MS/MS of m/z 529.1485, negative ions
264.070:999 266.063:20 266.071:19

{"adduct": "[2M-H]-", "neutral_mass": "265.0773", "formula": "C13H15NO3S", "instrument": "Bruker timsTOF Pro 2", "collision_energy": "20 eV", "ccs": "221.9"}
